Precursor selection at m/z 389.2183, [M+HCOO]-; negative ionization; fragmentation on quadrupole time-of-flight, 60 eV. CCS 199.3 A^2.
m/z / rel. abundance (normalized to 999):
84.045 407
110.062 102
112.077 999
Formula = C19H28N4O2
Smiles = n1cc(C2CN(C(=O)CC3CCC3)CC2CNC(=O)C2CC2)n(C)c1
